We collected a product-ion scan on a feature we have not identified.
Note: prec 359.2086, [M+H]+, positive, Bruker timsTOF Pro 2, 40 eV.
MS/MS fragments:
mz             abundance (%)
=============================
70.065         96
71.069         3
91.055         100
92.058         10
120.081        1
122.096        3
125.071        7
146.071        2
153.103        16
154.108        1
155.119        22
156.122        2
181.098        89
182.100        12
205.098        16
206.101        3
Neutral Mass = 358.2005
Precursor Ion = C19H27N4O3+
Fragments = 181.098 C9H13N2O2+; 91.055 C7H7+; 70.065 C4H8N+
Diagnostic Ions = 91.055 = benzyl/tropylium, 70.065 = pyrrolinium (proline/pyrrolidine immonium)
Formula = C19H26N4O3
Rdbe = 9
Groups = amide, urea, benzene ring, pyrrolidine
Smiles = CN(Cc1ccccc1)C(=O)CNC(=O)N1CCCC1C(=O)NC1CC1
